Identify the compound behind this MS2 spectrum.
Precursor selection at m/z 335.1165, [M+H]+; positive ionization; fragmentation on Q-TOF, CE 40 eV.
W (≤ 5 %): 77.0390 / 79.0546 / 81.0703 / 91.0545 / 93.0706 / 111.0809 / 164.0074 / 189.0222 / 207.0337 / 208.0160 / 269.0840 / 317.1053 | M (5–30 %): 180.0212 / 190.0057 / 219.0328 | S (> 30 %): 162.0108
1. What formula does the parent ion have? C17H20ClN2O3+
2. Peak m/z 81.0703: C6H9+
3. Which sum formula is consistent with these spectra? C17H19ClN2O3
4. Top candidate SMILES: c1c(Cl)ccc2ccc(C(=O)NCC3(CO)CCOCC3)nc12
5. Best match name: 7-chloro-N-{[4-(hydroxymethyl)oxan-4-yl]methyl}quinoline-2-carboxamide
